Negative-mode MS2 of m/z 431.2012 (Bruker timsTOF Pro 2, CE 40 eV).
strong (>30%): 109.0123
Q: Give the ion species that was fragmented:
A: [M+HCOO]-
Q: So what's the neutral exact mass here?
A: 386.2028
Q: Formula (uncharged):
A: C22H30N2O2S
Q: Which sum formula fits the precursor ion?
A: C23H31N2O4S-
Q: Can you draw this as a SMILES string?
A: O=C(CCNC(=O)C12CC3CC(CC(C3)C1)C2)NCCSc1ccccc1
Q: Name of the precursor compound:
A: 3-[(adamantan-1-yl)formamido]-N-[2-(phenylsulfanyl)ethyl]propanamide
